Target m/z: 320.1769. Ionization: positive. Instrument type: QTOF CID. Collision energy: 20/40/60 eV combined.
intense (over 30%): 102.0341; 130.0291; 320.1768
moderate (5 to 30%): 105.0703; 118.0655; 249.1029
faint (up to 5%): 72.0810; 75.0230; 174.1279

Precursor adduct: [M+H]+. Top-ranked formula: C20H21N3O. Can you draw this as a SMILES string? C(NC(=O)c1ccc(C#N)cc1)c1ccccc1CN1CCCC1.
